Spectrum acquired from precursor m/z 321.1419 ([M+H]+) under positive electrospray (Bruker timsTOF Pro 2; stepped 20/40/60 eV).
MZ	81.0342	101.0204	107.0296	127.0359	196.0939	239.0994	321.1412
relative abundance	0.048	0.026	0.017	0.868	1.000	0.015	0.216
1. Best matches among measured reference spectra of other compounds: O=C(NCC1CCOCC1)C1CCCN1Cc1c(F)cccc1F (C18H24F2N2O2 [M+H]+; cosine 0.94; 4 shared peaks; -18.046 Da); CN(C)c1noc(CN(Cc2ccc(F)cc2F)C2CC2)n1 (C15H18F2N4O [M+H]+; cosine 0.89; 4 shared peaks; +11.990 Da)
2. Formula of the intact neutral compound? C17H18F2N2O2
3. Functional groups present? amide; tertiary amine; benzene ring; pyrrolidine; furan; aryl fluoride
4. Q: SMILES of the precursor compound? O=C(NCc1ccco1)C1CCCN1Cc1cccc(F)c1F
5. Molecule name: 1-[(2,3-difluorophenyl)methyl]-N-[(furan-2-yl)methyl]pyrrolidine-2-carboxamide
